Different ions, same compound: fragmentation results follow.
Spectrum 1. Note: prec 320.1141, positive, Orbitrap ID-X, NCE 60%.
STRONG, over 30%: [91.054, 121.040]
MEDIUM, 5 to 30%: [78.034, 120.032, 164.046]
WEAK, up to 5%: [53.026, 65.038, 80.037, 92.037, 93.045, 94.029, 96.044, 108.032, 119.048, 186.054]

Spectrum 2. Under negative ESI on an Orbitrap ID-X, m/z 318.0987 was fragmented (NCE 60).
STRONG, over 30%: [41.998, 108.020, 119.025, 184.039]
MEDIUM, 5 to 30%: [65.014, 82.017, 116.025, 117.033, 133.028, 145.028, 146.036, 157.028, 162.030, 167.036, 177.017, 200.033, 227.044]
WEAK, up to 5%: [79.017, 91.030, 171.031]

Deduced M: 319.1068 from 320.1141 as [M+H]+, 319.1060 from 318.0987 as [M-H]-.
Molecular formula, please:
C17H13N5O2
Q: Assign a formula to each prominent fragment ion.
from the [M-H]- precursor, 162.030 C7H4N3O2-, 146.036 C7H4N3O-, 145.028 C7H3N3O-, 117.033 C6H3N3-, 41.998 CNO-
Class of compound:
Ethers
Canonical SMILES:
O=c1nc(Oc2cnn(Cc3ccccc3)c2)[nH]c2cnccc12
